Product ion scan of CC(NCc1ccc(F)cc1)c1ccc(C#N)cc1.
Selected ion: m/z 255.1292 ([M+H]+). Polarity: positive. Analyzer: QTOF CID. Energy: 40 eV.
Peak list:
m/z (Th) | RA % | assignment
77.039 | 4 | C6H5+
83.030 | 8 | 
103.055 | 32 | C8H7+
109.045 | 100 | C7H6F+
130.066 | 36 | C9H8N+
